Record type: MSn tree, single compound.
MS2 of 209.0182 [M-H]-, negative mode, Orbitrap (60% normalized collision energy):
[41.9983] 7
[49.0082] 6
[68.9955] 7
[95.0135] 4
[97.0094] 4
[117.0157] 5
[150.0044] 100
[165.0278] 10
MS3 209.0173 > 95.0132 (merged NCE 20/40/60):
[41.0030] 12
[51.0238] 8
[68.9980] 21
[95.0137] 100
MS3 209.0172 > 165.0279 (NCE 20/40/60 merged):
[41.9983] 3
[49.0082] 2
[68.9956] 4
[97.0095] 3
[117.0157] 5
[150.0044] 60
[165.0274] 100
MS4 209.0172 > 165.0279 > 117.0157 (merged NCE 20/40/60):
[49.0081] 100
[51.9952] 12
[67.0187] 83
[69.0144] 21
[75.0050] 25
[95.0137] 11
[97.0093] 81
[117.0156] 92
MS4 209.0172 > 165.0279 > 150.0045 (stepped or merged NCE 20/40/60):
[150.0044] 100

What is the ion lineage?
C6H4F3N2O3- -(CO2)-> C5H4F3N2O- -(FHN2)-> C5H3F2O-
C6H4F3N2O3- -(CO2)-> C5H4F3N2O- -(CH3)-> C4HF3N2O-
FORMULA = C6H5F3N2O3
SMILES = O=C(O)CN1N=C(C(F)(F)F)CC1=O
